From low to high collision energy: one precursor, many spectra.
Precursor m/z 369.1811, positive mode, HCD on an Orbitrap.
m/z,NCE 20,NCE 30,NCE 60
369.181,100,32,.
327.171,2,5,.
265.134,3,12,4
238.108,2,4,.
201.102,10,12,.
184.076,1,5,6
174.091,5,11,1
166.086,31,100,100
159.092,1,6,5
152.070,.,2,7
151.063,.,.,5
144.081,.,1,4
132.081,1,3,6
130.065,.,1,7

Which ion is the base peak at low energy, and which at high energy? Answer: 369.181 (C21H25N2O4+) and 166.086 (C9H12NO2+), respectively.
{"adduct": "[M+H]+", "fragments": "265.134 C17H17N2O+, 201.102 C12H13N2O+, 174.091 C11H12NO+, 166.086 C9H12NO2+", "formula": "C21H24N2O4", "class": "Alkaloids and derivatives / Macroline alkaloids", "name": "19Z-16-epi-Voacarpine", "smiles": "C1(=CC)CN2C3Cc4c([nH]c5ccccc45)C2(O)CC1C3(CO)C(=O)OC", "main_genus": "Gelsemium"}
